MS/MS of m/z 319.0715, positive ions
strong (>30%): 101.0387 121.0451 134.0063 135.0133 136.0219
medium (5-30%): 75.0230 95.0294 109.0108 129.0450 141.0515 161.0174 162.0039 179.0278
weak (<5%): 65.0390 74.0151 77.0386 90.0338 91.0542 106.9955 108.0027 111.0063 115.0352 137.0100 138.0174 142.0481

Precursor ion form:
[M+H]+
Candidate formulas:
C16H12F2N2OS (+1.2 ppm), C7H13ClF2N6O4 (-4.0 ppm), C21H9F3 (-4.4 ppm), C9H9F3N8S (+6.1 ppm), C10H15ClN6O2S (-7.4 ppm); 82 CHNOPSFCl formulas within 10 ppm
Determine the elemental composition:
C16H12F2N2OS
Molecular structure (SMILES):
CC(NC(=O)c1ccc2ncsc2c1)c1c(F)cccc1F
Which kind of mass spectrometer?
Bruker timsTOF Pro 2
Which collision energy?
60 eV
Collision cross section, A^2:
171.4
